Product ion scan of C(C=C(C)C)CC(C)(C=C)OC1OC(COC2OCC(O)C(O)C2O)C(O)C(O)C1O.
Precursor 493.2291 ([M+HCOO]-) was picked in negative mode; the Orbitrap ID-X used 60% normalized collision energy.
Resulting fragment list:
44.9978:42 55.0186:11 59.0135:85 71.0135:100 73.0292:31 83.0135:15 85.0292:52 89.0241:17 95.0135:10 99.0085:11 101.0241:50 113.0242:30
